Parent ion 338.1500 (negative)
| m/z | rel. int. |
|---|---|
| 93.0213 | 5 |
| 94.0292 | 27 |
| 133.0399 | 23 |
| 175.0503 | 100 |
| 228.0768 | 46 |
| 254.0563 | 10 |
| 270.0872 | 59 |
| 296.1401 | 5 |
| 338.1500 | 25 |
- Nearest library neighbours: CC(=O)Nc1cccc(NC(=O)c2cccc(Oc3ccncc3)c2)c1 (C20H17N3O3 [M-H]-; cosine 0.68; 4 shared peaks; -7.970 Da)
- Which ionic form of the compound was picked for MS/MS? [M-H]-
- Candidate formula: C19H21N3O3
- Assign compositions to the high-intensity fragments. 270.0872 C14H12N3O3-; 228.0768 C12H10N3O2-; 175.0503 C9H7N2O2-
- Which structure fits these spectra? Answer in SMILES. CC(=O)Nc1cccc(NC(=O)c2ccnc(OC3CCCC3)c2)c1
- MS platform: Orbitrap ID-X
- Energy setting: NCE 45%
